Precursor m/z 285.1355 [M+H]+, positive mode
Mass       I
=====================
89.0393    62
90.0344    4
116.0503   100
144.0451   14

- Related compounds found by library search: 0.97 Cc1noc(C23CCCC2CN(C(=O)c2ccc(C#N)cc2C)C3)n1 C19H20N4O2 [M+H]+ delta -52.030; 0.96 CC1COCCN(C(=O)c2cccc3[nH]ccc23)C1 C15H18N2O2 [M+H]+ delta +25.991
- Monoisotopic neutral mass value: 284.1273
- Top-ranked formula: C15H16N4O2
- In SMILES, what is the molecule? N#CCc1ccccc1C(=O)N1CCN2C(=O)NCC2C1
- MS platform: Bruker timsTOF Pro 2
- Collision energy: 60 eV
- Collision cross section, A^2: 156.8
